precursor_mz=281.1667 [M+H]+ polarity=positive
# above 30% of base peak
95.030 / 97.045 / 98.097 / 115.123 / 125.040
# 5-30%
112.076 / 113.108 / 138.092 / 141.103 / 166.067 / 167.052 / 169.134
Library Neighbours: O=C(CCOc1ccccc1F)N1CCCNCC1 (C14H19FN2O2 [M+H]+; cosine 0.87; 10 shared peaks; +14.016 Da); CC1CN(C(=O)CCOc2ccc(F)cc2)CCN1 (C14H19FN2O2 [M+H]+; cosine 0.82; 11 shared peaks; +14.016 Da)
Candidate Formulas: C16H25O2P (+0.7 ppm), C15H21FN2O2 (+2.6 ppm), C14H26ClFO2 (-4.0 ppm), C15H24N2OS (-5.4 ppm), C10H24N4O3S (+9.0 ppm); 13 CHNOPSFCl formulas within 10 ppm
Formula: C15H21FN2O2
Fragments: 166.067 C9H9FNO+; 125.040 C7H6FO+; 115.123 C6H15N2+; 113.108 C6H13N2+; 112.076 C6H10NO+; 98.097 C6H12N+; 97.045 C6H6F+; 95.030 C6H4F+
Smiles: CC1CN(C(=O)CCOc2ccc(F)cc2)CC(C)N1
Instrument: Bruker timsTOF Pro 2
Collision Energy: 40 eV
Ccs: 163.7
